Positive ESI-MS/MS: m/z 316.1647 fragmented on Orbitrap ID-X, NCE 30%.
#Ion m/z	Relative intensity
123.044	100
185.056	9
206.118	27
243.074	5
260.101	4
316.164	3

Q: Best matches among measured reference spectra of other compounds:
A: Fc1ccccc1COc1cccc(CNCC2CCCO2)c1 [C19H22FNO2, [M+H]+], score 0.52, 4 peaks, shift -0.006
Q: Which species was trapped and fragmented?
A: [M+H]+
Q: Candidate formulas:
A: C15H23F2N3S (-2.1 ppm), C10H18FN9O2 (+2.1 ppm), C17H21N3O3 (-2.8 ppm); 16 CHNOPSFCl formulas within 5 ppm
Q: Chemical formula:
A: C17H21N3O3
Q: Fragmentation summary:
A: 260.101 C13H14N3O3+; 243.074 C13H11N2O3+; 123.044 C7H7O2+
Q: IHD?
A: 9
Q: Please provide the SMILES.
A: Cc1ccc(OC2CCCN(C(=O)c3cc(C)oc3C)C2)nn1
